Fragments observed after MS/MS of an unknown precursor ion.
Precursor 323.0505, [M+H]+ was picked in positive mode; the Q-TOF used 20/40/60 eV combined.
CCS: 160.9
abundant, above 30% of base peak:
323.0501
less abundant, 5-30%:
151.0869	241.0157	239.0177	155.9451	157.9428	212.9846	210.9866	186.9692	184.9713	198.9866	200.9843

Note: [M+H]+ assumed; M = 323.0505 - 1.0073 = 322.0432 Da.
Elemental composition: C13H15BrN4O, +0.9 ppm, RDBE 8.
Interpreting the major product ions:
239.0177 C10H12BrN2+, loss of C3H4N2O
210.9866 C8H8BrN2+, loss of C5H8N2O
198.9866 C7H8BrN2+, loss of C6H8N2O
184.9713 C6H6BrN2+, loss of C7H10N2O
155.9451 C5H3BrN+, loss of C8H13N3O
151.0869 C8H11N2O+, loss of C5H5BrN2
Fragments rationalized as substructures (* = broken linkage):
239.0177 *C1CCCN(c2cc(Br)ccn2)C1
155.9451 *c1cc(Br)ccn1
151.0869 *CCCC(C*)c1nc(C)no1
Everything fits c1(N2CCCC(c3nc(C)no3)C2)cc(Br)ccn1, a C13H15BrN4O molecule.
Record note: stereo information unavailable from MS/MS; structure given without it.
